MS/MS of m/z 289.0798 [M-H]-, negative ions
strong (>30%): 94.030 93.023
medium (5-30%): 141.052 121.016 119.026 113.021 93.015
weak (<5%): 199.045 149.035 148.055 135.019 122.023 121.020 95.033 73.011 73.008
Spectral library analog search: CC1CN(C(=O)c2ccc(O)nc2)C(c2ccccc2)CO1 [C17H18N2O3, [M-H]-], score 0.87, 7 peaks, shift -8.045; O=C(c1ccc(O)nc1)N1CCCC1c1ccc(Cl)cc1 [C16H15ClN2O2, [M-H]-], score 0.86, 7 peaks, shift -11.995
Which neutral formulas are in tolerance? C6H14F3N6O2P (+1.0 ppm), C15H12F2N2O2 (+1.4 ppm), C11H21Cl2FO3 (+6.5 ppm), C9H15ClN6O3 (-8.1 ppm), C11H18ClF3O3 (-8.9 ppm); 46 CHNOPSFCl formulas within 10 ppm
Neutral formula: C15H12F2N2O2
Top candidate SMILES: O=C(c1ccc(O)nc1)N1CCc2c(F)ccc(F)c2C1
MS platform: Bruker timsTOF Pro 2
Collision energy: 60 eV
CCS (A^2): 167.9
